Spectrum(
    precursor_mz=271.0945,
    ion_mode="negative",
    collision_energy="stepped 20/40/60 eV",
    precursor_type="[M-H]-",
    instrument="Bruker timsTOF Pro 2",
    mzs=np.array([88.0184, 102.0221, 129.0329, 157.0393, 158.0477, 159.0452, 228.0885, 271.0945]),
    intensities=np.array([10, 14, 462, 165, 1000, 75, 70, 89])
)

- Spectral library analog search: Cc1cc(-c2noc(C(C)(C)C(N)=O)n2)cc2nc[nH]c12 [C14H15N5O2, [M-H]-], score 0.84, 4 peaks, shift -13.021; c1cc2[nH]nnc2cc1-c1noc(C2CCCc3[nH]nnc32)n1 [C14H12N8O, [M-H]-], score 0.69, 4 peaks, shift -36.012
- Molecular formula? C12H12N6O2
- formula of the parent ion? C12H11N6O2-
- Assign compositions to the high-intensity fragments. 228.0885 C11H10N5O-, 158.0477 C7H4N5-
- Losses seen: CHNO (isocyanic acid) to 228.0885
- Compound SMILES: CC(C)(C(N)=O)c1nc(-c2ccc3[nH]nnc3c2)no1
